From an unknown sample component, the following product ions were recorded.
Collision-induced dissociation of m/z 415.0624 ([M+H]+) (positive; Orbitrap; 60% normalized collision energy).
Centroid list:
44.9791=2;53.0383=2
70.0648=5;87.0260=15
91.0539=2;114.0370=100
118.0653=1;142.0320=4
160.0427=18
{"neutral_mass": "414.0555", "precursor_ion": "C16H19N2O7S2+", "fragments": "160.0427 C6H10NO2S+; 142.0320 C6H8NOS+; 114.0370 C5H8NS+; 87.0260 C4H7S+; 70.0648 C4H8N+", "diagnostic_ions": "91.0539 = benzyl/tropylium", "formula": "C16H18N2O7S2", "rdbe": "9", "class": "Carboxylic acids and derivatives / Amino acids, peptides, and analogues", "groups": "carboxylic acid, amide, lactam, sulfonic acid, thioether, benzene ring", "smiles": "CC1(C)SC2C(NC(=O)C(c3ccccc3)S(=O)(=O)O)C(=O)N2C1C(=O)O", "name": "Sulbenicillin"}
